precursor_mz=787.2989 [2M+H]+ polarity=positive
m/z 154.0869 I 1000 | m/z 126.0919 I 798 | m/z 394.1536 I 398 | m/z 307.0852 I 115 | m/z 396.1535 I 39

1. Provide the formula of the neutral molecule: C19H24ClN3O4
2. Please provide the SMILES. CCC(C(=O)Nc1ccc(C(=O)N2CCOCC2)c(Cl)c1)N1CCCC1=O
3. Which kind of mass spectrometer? Bruker timsTOF Pro 2
4. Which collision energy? 40 eV
5. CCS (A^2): 274.0
